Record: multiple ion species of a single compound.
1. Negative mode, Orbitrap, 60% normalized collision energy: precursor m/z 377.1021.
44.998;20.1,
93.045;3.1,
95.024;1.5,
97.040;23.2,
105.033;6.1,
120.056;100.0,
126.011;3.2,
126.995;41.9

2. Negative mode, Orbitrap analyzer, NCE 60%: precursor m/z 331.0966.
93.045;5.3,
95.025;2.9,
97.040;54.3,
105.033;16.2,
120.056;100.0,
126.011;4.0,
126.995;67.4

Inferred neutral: 332.1039 from 377.1021 as [M+HCOO]-, 332.1039 from 331.0966 as [M-H]-
{"formula": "C16H17ClN4O2", "fragments": "from the [M-H]- precursor, 105.033 C5H3N3-", "smiles": "Cc1cc2n(CCNC(=O)COc3ccc(Cl)cc3)ccn2n1"}
